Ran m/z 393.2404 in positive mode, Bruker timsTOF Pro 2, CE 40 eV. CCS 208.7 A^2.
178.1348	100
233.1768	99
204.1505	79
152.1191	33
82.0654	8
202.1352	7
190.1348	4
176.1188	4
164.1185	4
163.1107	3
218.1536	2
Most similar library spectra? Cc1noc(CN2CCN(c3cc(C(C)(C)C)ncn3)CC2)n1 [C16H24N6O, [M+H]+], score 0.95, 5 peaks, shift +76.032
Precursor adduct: [M+H]+
Which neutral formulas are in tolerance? C19H37O6P (+0.9 ppm), C22H28N6O (+1.7 ppm), C14H29F5N6O (+2.1 ppm), C20H38Cl2N2O (-7.6 ppm); 48 CHNOPSFCl formulas within 10 ppm
What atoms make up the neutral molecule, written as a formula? C22H28N6O
Molecular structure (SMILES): Cc1cc(C(C)C)nc(N2CCN(Cc3nc4ccccc4c(=O)n3C)CC2)n1
